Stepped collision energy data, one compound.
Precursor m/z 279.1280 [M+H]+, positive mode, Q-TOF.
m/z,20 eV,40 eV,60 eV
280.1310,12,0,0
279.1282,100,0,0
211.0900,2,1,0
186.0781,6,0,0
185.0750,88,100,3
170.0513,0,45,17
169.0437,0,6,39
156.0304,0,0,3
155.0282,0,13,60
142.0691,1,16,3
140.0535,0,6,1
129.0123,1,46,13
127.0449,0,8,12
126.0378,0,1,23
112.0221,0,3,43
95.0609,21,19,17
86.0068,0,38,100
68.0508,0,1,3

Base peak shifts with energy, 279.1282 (C13H19N4OS+) first, then 86.0068 (C3H4NS+) at the top of the ramp.
1. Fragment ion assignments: 185.0750 C8H13N2OS+, 170.0513 C7H10N2OS+, 169.0437 C7H9N2OS+, 155.0282 C6H7N2OS+, 142.0691 C7H12NS+, 129.0123 C4H5N2OS+, 127.0449 C6H9NS+, 126.0378 C6H8NS+
2. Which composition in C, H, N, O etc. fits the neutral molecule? C13H18N4OS
3. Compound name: 2-tert-butyl-N-[1-(1H-pyrazol-4-yl)ethyl]-1,3-thiazole-5-carboxamide
4. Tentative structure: CC(NC(=O)c1cnc(C(C)(C)C)s1)c1cn[nH]c1
